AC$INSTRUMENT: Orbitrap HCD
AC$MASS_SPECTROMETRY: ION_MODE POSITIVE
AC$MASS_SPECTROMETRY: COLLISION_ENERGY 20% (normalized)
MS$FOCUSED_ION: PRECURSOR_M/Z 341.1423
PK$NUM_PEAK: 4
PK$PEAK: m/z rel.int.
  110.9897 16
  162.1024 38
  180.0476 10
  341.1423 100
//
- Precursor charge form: [M+H]+
- Which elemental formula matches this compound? C18H20N4OS
- Name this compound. 3-{2-PROPYL-3H-IMIDAZO[4,5-B]PYRIDIN-3-YL}-1-(THIOPHENE-3-CARBONYL)PYRROLIDINE
- Which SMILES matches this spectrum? CCCc1nc2cccnc2n1C1CCN(C(=O)c2ccsc2)C1
